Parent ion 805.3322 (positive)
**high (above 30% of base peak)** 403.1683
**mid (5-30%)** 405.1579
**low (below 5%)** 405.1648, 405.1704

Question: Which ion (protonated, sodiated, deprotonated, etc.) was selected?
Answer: [2M+H]+
Question: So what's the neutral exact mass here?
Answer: 402.1613
Question: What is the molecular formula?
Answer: C21H26N2O4S
Question: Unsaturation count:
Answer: 10
Question: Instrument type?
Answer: Bruker timsTOF Pro 2
Question: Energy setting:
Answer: 20 eV
Question: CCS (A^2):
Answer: 277.1
